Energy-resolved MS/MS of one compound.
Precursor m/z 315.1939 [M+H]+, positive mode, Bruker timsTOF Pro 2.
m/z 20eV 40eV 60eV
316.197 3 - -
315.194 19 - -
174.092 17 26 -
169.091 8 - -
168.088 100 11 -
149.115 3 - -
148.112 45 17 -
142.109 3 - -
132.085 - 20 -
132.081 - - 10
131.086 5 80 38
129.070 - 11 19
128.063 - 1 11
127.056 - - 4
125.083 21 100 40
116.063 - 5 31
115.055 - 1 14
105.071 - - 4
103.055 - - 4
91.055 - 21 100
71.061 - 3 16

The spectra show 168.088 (C6H10N5O+) as the strongest signal at low energy, with 91.055 (C7H7+) taking its place at high energy.
1. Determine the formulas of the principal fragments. 174.092 C11H12NO+, 168.088 C6H10N5O+, 148.112 C10H14N+, 131.086 C10H11+, 129.070 C10H9+, 128.063 C10H8+, 125.083 C5H9N4+, 116.063 C9H8+
2. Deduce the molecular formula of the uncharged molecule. C16H22N6O
3. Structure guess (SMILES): CC1c2ccccc2CCN1C(=O)NCc1nnc(N(C)C)[nH]1
